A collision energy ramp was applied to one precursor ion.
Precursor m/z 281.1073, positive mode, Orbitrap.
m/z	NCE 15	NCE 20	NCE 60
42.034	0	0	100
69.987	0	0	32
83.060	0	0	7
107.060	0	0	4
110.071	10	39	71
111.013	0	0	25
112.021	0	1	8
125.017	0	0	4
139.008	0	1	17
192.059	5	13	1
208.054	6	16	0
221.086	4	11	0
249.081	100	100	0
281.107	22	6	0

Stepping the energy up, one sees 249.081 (C11H13N4OS+) lose its lead to 42.034 (C2H4N+).
ADDUCT	[M+H]+
FRAGMENTS	249.081 C11H13N4OS+, 221.086 C10H13N4S+, 111.013 C5H5NS+, 110.071 C5H8N3+, 42.034 C2H4N+
FORMULA	C12H16N4O2S
SMILES	COCc1nc(C)c(C(=O)N(C)c2cnn(C)c2)s1
